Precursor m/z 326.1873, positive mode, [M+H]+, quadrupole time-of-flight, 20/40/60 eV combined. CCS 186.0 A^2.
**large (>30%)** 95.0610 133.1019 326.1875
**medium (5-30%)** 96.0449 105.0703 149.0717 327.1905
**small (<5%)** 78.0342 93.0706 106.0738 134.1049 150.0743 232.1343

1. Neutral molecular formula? C19H23N3O2
2. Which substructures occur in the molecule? amide, benzene ring, pyridine
3. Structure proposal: Cc1ccc(C(C)(C)C(=O)NCCC(=O)Nc2ccncc2)cc1
